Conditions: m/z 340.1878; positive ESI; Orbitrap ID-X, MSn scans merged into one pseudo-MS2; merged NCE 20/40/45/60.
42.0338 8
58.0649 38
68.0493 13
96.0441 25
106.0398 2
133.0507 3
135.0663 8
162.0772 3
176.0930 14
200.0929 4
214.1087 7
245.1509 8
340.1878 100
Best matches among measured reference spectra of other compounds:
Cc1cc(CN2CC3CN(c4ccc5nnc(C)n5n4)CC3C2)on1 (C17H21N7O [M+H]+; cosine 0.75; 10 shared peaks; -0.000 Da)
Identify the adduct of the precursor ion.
[M+H]+
Formula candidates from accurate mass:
C13H26FN3O6 (-0.1 ppm), C17H21N7O (-0.7 ppm), C14H30NO6P (-1.6 ppm); 17 CHNOPSFCl formulas within 5 ppm
Identify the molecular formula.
C17H21N7O
Which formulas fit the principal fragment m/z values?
245.1509 C12H17N6+; 214.1087 C11H12N5+; 176.0930 C8H10N5+; 135.0663 C6H7N4+; 96.0441 C5H6NO+; 68.0493 C4H6N+; 58.0649 C3H8N+; 42.0338 C2H4N+
Loss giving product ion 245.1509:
C5H5NO
SMILES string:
Cc1cc(CN2CC3CN(c4ncnc5c4ncn5C)CC3C2)on1
